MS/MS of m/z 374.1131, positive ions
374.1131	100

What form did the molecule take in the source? [M+H]+
Suggest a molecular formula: C21H15N3O4
The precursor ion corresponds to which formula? C21H16N3O4+
Instrument: Orbitrap ID-X
Collision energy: NCE 20%
